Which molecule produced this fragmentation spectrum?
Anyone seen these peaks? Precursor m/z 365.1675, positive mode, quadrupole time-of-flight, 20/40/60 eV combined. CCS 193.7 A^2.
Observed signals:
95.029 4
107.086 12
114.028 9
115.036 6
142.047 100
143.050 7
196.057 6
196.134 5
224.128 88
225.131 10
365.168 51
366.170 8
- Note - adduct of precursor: [M+H]+
- What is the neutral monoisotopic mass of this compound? 364.1598
- Can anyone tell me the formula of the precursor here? C19H23F2N2O3+
- Annotate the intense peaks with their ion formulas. 224.128 C12H18NO3+; 196.057 C10H8F2NO+; 142.047 C7H6F2N+; 115.036 C6H5F2+; 114.028 C6H4F2+
- State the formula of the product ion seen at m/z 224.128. C12H18NO3+
- Neutral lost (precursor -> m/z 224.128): C7H5F2N
- Formula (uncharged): C19H22F2N2O3
- Calculate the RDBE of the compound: 9
- Groups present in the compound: amide; lactam; benzene ring; aryl fluoride
- Proposed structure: O=C(C1CC(=O)N(c2cc(F)cc(F)c2)C1)N1CC(C2CCOCC2)C1
